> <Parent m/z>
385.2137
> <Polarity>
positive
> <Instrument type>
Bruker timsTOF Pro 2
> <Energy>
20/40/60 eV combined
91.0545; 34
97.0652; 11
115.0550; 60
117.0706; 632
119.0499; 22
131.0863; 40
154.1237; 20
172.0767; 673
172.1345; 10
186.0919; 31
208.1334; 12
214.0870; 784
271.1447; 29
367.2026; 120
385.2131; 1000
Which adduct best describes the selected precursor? [M+NH4]+
Give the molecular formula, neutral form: C20H22FN5O
What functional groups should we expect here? amide; tertiary amine; benzene ring; pyridine; piperidine; aryl fluoride
Top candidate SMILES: Cc1nc2ccc(NC(=O)C3CCCCN3Cc3ccc(F)cc3)cn2n1
Molecule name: 1-[(4-fluorophenyl)methyl]-N-{2-methyl-[1,2,4]triazolo[1,5-a]pyridin-6-yl}piperidine-2-carboxamide
